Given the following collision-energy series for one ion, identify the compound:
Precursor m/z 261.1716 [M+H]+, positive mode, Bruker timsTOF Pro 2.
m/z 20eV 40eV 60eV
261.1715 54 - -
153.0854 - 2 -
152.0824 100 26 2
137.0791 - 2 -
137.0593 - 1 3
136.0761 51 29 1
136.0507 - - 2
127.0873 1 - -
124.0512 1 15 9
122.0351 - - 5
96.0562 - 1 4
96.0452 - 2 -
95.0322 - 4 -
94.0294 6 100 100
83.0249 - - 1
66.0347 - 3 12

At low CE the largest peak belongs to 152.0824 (C7H10N3O+); by high CE, 94.0294 (C5H4NO+) is largest.
1. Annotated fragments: 152.0824 C7H10N3O+, 136.0761 C8H10NO+, 124.0512 C5H6N3O+, 94.0294 C5H4NO+, 66.0347 C4H4N+
2. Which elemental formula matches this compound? C14H20N4O
3. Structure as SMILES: CCc1cc(NC(=O)c2cccn2C(C)C)n(C)n1
4. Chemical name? N-(3-ethyl-1-methyl-1H-pyrazol-5-yl)-1-(propan-2-yl)-1H-pyrrole-2-carboxamide
